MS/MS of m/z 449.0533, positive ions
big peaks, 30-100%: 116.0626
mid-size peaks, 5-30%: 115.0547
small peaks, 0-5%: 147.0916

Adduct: [M+H]+
Formula: C20H21BrN2O3S
Smiles: CS(=O)(=O)N1CCN(C(=O)C2(c3ccccc3Br)CC2)Cc2ccccc21
Instrument: Bruker timsTOF Pro 2
Collision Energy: 60 eV
Ccs: 184.4
